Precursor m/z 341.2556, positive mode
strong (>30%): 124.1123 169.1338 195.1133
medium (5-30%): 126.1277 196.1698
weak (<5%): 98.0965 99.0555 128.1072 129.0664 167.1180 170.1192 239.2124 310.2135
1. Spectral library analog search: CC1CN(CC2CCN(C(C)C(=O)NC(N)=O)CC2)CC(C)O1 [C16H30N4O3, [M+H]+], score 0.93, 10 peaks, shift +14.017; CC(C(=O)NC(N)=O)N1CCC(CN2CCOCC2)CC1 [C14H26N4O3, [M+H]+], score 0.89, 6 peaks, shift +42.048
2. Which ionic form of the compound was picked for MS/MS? [M+H]+
3. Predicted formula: C17H32N4O3
4. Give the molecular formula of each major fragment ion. 196.1698 C12H22NO+, 195.1133 C10H15N2O2+, 169.1338 C9H17N2O+, 167.1180 C9H15N2O+, 128.1072 C7H14NO+, 126.1277 C8H16N+, 124.1123 C8H14N+
5. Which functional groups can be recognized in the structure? amide, imide, tertiary amine, urea, piperidine, morpholine
6. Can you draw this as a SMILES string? CNC(=O)NC(=O)C(C)N1CCC(CN2CC(C)OC(C)C2)CC1
7. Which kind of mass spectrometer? Bruker timsTOF Pro 2
8. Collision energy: 40 eV
9. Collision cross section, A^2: 181.6
